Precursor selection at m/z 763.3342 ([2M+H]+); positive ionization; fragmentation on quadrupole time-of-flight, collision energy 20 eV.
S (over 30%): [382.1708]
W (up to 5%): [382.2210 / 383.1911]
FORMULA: C20H23N5OS
FRAGMENTS: 382.1708 C20H24N5OS+
